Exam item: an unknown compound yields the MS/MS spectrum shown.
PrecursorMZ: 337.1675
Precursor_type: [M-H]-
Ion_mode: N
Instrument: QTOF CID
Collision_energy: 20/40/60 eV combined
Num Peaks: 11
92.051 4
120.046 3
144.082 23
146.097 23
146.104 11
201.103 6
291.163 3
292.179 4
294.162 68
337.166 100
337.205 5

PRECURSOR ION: C19H21N4O2-
FRAGMENTS: 294.162 C18H20N3O-, 291.163 C18H19N4-, 201.103 C12H13N2O-, 146.097 C10H12N-, 144.082 C10H10N-, 120.046 C7H6NO-, 92.051 C6H6N-
NEUTRAL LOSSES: CHNO (isocyanic acid) to 294.162
FORMULA: C19H22N4O2
RDBE: 11
SMILES: NC(=O)Nc1cccc(C(=O)N2CCC(Cc3cccnc3)CC2)c1
NAME: (3-{4-[(pyridin-3-yl)methyl]piperidine-1-carbonyl}phenyl)urea
